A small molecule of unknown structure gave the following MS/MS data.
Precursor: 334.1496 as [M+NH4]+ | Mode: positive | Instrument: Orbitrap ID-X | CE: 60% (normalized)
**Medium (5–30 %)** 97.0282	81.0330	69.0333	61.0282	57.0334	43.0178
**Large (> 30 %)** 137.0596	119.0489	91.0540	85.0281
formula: C14H20O8
np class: Shikimates and Phenylpropanoids > Phenylethanoids (C6-C2) > Phenylethanoids
smiles: OCCc1ccc(OC2OC(CO)C(O)C(O)C2O)c(O)c1
name: 2-Hydroxy-4-(2-hydroxyethyl)phenyl-beta-D-glucopyranoside
reported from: Olea europaea
